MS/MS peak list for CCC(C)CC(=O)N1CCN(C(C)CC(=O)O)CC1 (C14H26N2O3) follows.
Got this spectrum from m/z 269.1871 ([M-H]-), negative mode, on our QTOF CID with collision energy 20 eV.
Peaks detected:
269.1874 999, 183.1500 625, 128.1086 239, 181.1356 102, 171.1132 67, 114.0928 48, 97.0662 34
CCS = 176.0
